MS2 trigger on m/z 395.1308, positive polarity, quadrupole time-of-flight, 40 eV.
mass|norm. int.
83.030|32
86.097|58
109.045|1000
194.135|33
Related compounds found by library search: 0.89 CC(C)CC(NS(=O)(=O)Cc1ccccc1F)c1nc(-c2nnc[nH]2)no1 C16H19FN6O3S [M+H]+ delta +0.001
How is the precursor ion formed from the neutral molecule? [M+H]+
Determine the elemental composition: C16H19FN6O3S
What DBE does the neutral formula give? 10
Proposed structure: c1(F)ccc(CS(=O)(=O)NC(c2nc(-c3nnc[nH]3)no2)C(C)(C)C)cc1
